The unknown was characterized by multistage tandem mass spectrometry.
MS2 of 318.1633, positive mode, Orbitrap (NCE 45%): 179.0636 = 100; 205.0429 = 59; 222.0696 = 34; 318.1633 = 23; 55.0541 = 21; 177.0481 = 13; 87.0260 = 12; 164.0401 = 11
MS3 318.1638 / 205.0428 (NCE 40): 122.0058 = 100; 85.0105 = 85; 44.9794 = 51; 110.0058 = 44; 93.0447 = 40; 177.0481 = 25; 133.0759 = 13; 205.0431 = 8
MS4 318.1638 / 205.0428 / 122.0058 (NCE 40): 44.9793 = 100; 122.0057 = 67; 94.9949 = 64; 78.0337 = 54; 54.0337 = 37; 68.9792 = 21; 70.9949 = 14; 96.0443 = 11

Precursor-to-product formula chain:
C17H24N3OS+, minus C7H15N gives C10H9N2OS+, minus C4H5NO gives C6H4NS+
1. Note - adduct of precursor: [M+H]+
2. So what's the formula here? C17H23N3OS
3. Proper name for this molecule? 4-ETHYL-N-(4-METHYLCYCLOHEXYL)-2-(1H-PYRROL-1-YL)-1,3-THIAZOLE-5-CARBOXAMIDE
4. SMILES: O=C(NC1CCC(C)CC1)c1sc(-n2cccc2)nc1CC
